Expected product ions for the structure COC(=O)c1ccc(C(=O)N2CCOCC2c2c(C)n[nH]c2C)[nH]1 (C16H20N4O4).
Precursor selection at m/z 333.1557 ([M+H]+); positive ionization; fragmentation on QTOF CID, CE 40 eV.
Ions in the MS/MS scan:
(86.0606) 32
(92.0135) 3
(97.0764) 7
(119.0244) 22
(120.0083) 100
(121.0762) 2
(123.0925) 4
(139.0870) 33
(152.0348) 15
(163.0505) 93
(182.1293) 26
(205.0609) 4
